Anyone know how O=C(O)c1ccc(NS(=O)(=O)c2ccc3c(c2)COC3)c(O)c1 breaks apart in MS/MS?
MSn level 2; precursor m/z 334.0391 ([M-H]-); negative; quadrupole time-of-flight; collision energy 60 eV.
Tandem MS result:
(106.0306,50%)
(107.0501,3%)
(119.0502,100%)
(135.0451,2%)
(183.0126,10%)
CCS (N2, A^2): 174.7
